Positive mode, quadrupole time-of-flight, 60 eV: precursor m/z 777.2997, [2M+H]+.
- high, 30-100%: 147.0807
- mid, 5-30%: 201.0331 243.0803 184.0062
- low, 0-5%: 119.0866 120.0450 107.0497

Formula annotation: C20H24N2O4S. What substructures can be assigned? amide, phenol, sulfonamide, benzene ring. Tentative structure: CC(C)NS(=O)(=O)c1cccc(C(=O)NC2CCCc3c(O)cccc32)c1.
